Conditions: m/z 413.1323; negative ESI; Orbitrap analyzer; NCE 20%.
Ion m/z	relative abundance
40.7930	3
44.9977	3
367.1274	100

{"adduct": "[M+HCOO]-", "candidate_formulas": "C23H22ClFO (-0.6 ppm), C18H19F3N2O3 (-1.8 ppm), C12H24ClF3N2O5 (+4.1 ppm); 54 CHNOPSFCl formulas within 5 ppm", "formula": "C18H19F3N2O3", "precursor_ion": "C19H20F3N2O5-", "smiles": "O(C)CCn1cc(C(=O)NC(C)c2cccc(C(F)(F)F)c2)ccc1=O"}
